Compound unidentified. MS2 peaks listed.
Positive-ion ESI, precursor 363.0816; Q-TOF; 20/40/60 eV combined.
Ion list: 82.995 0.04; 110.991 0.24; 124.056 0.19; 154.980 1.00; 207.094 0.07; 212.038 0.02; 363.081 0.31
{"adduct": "[M+H]+", "formula": "C17H15FN2O4S", "groups": "carboxylic acid; amide; lactam; benzene ring; thiophene; aryl fluoride", "smiles": "CN(C(=O)c1ccc(C(=O)O)s1)C1CCN(c2ccccc2F)C1=O"}
